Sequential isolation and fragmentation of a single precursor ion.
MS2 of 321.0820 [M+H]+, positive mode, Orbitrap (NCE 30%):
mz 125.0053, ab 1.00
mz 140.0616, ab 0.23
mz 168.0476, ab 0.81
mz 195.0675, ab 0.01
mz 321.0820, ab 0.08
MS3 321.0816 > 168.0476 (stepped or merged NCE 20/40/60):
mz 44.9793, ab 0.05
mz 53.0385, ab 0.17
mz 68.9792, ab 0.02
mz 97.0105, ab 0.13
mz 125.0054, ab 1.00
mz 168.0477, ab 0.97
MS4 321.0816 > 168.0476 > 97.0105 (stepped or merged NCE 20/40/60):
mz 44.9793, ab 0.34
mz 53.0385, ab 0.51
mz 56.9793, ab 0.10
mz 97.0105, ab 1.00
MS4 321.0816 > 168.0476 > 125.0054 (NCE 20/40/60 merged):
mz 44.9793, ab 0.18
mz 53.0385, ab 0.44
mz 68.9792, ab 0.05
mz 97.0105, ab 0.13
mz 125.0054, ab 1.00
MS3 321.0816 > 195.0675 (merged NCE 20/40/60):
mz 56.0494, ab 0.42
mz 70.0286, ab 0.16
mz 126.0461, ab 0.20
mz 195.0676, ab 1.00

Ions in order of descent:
C14H14FN4O2S+ -(C6H4FN3O)-> C8H10NOS+ -(C3H5NO)-> C5H5S+
C14H14FN4O2S+ -(C6H4FN3O)-> C8H10NOS+ -(C2H5N)-> C6H5OS+
C14H14FN4O2S+ -(C6H6OS)-> C8H8FN4O+
Neutral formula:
C14H13FN4O2S
Enter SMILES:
c1nc(N2CCN(C(=O)c3cc(C)cs3)CC2=O)ncc1F
